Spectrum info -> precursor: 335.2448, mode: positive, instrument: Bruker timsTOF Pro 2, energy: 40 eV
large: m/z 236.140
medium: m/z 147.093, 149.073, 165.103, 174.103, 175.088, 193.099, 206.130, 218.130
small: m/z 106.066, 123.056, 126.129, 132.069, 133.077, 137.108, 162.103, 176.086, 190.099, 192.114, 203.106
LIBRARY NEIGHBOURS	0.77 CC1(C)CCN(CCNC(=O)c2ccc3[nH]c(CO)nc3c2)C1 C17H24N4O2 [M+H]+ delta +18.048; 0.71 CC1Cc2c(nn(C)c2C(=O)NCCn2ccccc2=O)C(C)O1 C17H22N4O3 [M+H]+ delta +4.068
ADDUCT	[M+H]+
FORMULA	C18H30N4O2
PRECURSOR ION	C18H31N4O2+
GROUPS	amide, tertiary amine, piperidine, pyrazole
SMILES	CC1CCCCN1CCNC(=O)c1cn(C)nc1C1CCOCC1
NAME	1-methyl-N-[2-(2-methylpiperidin-1-yl)ethyl]-3-(oxan-4-yl)-1H-pyrazole-4-carboxamide
